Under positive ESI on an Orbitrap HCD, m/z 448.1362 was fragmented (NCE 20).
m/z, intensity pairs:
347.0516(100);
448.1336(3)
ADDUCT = [M+H]+
FORMULA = C21H25N3O4S2
FRAGMENTS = 347.0516 C16H15N2O3S2+
SMILES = CCOc1ccc(-n2c(SCC(=O)NCC3CCCO3)nc3c(c2=O)SCC3)cc1
